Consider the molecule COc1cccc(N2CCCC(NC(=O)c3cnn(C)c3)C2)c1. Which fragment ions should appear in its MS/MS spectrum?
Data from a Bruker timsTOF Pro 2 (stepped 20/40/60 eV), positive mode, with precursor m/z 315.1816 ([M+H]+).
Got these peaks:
strong (>30%): 109.0401 190.1233 315.1822
medium (5-30%): 107.0494 134.0605 146.0968 147.1044 160.0763 162.0919 175.0994 188.1075 192.1145
Collision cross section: 178.4
